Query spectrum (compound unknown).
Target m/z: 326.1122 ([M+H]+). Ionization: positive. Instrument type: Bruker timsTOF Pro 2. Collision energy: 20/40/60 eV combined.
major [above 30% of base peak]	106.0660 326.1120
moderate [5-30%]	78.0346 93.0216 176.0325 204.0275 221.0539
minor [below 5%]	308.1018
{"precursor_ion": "C15H15F3N3O2+", "fragments": "221.0539 C8H8F3N2O2+, 204.0275 C8H5F3NO2+, 176.0325 C7H5F3NO+", "formula": "C15H14F3N3O2", "groups": "amide, pyridine, trifluoromethyl", "name": "N-[1-(pyridin-2-yl)ethyl]-6-(2,2,2-trifluoroethoxy)pyridine-2-carboxamide", "smiles": "CC(NC(=O)c1cccc(OCC(F)(F)F)n1)c1ccccn1"}
